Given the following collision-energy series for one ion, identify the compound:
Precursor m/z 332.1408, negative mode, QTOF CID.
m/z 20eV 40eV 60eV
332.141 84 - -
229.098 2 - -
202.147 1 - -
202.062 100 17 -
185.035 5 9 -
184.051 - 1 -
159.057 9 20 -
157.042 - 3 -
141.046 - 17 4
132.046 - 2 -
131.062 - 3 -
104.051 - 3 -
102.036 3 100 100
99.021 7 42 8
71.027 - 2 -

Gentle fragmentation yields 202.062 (C10H8N3O2-) as the main ion, while stronger fragmentation makes 102.036 (C7H4N-) the main ion.
Fragmented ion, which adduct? [M-H]-. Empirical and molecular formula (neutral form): C20H19N3O2. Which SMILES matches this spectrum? CC1(NC(=O)CNC(=O)c2ccc(C#N)cc2)Cc2ccccc2C1.
